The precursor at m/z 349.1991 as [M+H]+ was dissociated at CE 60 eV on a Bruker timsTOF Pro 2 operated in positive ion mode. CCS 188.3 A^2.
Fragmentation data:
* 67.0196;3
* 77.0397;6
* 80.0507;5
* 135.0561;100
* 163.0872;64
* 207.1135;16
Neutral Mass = 348.1910
Precursor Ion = C16H25N6O3+
Fragments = 207.1135 C11H15N2O2+, 163.0872 C9H11N2O+, 135.0561 C7H7N2O+
Formula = C16H24N6O3
Rdbe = 8
Groups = amide, aniline nitrogen, pyrazole
Smiles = CCn1nc(C(=O)NCc2nc(N(C)C)no2)c2c1C(C)OC(C)C2
